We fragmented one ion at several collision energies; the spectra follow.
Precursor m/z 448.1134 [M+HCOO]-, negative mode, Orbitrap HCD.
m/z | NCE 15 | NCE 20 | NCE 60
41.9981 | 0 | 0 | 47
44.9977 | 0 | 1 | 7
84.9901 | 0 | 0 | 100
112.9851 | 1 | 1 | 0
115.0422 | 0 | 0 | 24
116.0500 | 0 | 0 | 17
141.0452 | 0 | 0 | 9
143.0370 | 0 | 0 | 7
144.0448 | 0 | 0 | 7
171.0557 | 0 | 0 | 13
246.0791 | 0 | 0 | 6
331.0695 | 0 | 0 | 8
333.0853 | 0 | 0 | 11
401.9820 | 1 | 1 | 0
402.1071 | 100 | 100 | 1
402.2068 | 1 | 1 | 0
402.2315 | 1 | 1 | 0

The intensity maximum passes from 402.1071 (C20H15F3N3O3-) at low energy to 84.9901 (CF3O-) at high energy.
1. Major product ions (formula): 402.1071 C20H15F3N3O3-, 333.0853 C17H12F3N2O2-, 171.0557 C10H7N2O-, 116.0500 C8H6N-, 115.0422 C8H5N-, 84.9901 CF3O-, 41.9981 CNO-
2. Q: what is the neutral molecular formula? C20H16F3N3O3
3. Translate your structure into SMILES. O=C1NCCN(C(=O)c2ccc3cc[nH]c3c2)C1c1ccc(OC(F)(F)F)cc1
